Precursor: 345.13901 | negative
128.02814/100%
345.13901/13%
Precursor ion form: [M-H]-. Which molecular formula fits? C17H22N4O2S. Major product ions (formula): 128.02814 C4H6N3S-. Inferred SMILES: CCc1nc2sc(C(c3ccco3)N3CCCC(C)C3)c(O)n2n1. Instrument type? Orbitrap ID-X. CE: NCE 30.
